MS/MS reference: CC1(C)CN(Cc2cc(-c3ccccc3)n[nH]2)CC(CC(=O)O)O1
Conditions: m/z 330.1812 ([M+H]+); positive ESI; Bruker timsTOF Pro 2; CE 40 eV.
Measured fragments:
84.082 3 C5H10N+
110.097 3 C7H12N+
127.055 5
128.063 14
129.070 12
156.103 3 C8H14NO2+
157.077 100 C10H9N2+
174.113 7 C8H16NO3+
211.124 7 C14H15N2+
